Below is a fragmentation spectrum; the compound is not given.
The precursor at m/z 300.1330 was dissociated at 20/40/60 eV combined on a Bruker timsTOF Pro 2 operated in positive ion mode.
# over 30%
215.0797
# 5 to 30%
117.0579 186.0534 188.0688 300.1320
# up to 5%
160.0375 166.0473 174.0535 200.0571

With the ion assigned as [M+H]+, the free molecule has mass 300.1330 - 1.0073 = 299.1257.
We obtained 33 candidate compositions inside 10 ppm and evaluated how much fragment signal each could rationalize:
C14H16F3N3O +3.9 ppm, 100%
C12H13N9O +4.7 ppm, 100%
C8H18FN5O6 +5.4 ppm, 100%
C12H21N5S2 +6.3 ppm, 100%
Peak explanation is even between C14H16F3N3O and C12H13N9O. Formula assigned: C14H16F3N3O (+3.9 ppm, RDBE 7).
Observed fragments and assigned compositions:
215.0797 C10H10F3N2+, loss of C4H7NO
188.0688 C9H9F3N+, loss of C5H8N2O
186.0534 C9H7F3N+, loss of C5H10N2O
Give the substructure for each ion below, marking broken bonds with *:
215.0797 *CN1CCc2ncc(C(F)(F)F)cc2C1
188.0688 *CCc1ncc(C(F)(F)F)cc1C*
186.0534 *CCc1ncc(C(F)(F)F)cc1C*
With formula C14H16F3N3O, the structure that explains the spectrum is FC(F)(F)c1cnc2c(c1)CN(CC(=O)NCC=C)CC2.
